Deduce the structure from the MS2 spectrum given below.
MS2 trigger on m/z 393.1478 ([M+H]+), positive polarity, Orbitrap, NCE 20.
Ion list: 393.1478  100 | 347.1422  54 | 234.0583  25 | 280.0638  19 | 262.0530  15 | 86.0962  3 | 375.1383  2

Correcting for [M+H]+, the parent compound comes out at 393.1478 - 1.0073 = 392.1405 Da.
76 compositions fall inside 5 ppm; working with C19H24N2O5S (-0.2 ppm; RDBE 9).
Fragment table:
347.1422 C18H23N2O3S+, loss of formic acid (or H2O + CO) (CH2O2)
262.0530 C13H12NO3S+, loss of C6H13NO2
234.0583 C12H12NO2S+, loss of C7H13NO3
86.0962 C5H12N+, loss of C14H13NO5S; leucine/isoleucine immonium
Structural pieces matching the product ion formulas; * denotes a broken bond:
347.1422 *C(CC(C)C)NC(=O)Cc1csc(-c2cccc(OC)c2OC)n1
262.0530 *C(=O)Cc1csc(-c2cccc(OC)c2OC)n1
234.0583 *Cc1csc(-c2cccc(OC)c2OC)n1
86.0962 *NC(*)CC(C)C
Taken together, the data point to c1cc(OC)c(OC)c(-c2nc(CC(=O)NC(CC(C)C)C(=O)O)cs2)c1 (C19H24N2O5S).
